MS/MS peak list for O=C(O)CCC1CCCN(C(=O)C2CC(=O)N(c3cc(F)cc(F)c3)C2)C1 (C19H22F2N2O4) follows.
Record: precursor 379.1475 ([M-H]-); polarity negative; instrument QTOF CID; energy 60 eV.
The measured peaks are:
strong (>30%): 128.0309
medium (5-30%): 88.0182 108.0235 156.1021
weak (<5%): 87.0101 110.0236 136.0764 148.0758 152.0318 164.1065 188.1077 194.0414 222.0390
CCS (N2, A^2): 197.3
